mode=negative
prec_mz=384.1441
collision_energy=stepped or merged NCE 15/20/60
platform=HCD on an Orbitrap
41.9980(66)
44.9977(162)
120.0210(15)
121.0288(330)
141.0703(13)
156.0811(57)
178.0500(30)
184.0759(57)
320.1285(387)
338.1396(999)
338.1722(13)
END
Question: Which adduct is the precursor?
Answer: [M+HCOO]-
Question: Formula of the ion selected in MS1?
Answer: C21H22NO6-
Question: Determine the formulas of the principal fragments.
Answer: 338.1396 C20H20NO4-; 320.1285 C20H18NO3-; 121.0288 C7H5O2-
Question: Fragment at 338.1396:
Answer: C20H20NO4-
Question: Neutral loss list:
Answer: CH2O2 (formic acid from the adduct) to 338.1396
Question: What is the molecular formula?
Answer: C20H21NO4
Question: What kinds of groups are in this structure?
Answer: ester, amide, alcohol, methoxy, benzene ring
Question: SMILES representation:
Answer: COC(=O)c1ccc(C(=O)NCC2(O)CCc3ccccc3C2)cc1
